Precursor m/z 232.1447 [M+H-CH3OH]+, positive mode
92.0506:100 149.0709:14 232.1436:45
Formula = C14H21N3O2
Fragments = 149.0709 C8H9N2O+, 92.0506 C6H6N+
Smiles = COCC1CCC1NC(=O)N(C)Cc1cccnc1
Instrument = Bruker timsTOF Pro 2
Collision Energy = 20 eV
Ccs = 151.6
